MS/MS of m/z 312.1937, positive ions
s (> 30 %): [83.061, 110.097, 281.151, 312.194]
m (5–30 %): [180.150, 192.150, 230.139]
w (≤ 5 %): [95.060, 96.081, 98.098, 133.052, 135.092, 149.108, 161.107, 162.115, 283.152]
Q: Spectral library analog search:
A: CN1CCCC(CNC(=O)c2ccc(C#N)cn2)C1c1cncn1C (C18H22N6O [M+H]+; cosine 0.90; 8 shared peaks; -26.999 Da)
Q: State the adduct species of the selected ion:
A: [M+H]+
Q: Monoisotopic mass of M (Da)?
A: 311.1858
Q: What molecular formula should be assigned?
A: C16H21N7
Q: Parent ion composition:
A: C16H22N7+
Q: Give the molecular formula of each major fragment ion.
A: 281.151 C15H17N6+; 230.139 C12H16N5+; 192.150 C11H18N3+; 110.097 C7H12N+; 83.061 C4H7N2+
Q: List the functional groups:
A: tertiary amine, nitrile, piperidine, imidazole
Q: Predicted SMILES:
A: CN1CCCC(CNc2cnc(C#N)cn2)C1c1cncn1C
Q: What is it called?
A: 5-({[(2R,3S)-1-methyl-2-(1-methyl-1H-imidazol-5-yl)piperidin-3-yl]methyl}amino)pyrazine-2-carbonitrile
Q: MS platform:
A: Bruker timsTOF Pro 2
Q: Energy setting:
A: 20 eV
Q: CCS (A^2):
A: 179.8
